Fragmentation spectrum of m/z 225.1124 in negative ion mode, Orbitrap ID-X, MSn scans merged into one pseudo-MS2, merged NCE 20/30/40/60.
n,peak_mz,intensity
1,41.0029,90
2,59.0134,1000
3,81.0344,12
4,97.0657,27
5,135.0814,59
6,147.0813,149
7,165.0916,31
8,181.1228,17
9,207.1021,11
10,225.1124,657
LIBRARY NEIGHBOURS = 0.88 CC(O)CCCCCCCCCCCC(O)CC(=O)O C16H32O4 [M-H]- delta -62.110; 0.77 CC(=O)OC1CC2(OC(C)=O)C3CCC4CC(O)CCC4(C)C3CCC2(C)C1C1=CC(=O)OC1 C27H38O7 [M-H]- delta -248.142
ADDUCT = [M-H]-
FORMULA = C12H18O4
DIAGNOSTIC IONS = 59.0134 = acetate or sugar cross-ring ion
NP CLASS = Fatty acids > Octadecanoids > Jasmonic acids
GROUPS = carboxylic acid, ketone, alcohol
SMILES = O=C(O)CC1CCC(=O)C1CC=CCCO
NAME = 12-hydroxyjasmonic acid
REPORTED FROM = Solanum tuberosum, Solanum lycopersicum, among others
